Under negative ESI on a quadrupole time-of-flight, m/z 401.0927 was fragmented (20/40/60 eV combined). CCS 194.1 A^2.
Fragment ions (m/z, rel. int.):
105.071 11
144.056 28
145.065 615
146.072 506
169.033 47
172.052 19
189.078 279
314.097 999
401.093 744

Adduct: [M-H]-
Give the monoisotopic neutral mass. 402.0998
Based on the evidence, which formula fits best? C18H18N4O5S
Top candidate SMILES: Cc1ccc(S(=O)(=O)Nc2cccc(-n3cn[nH]c3=O)c2C)c(C)c1C(=O)O
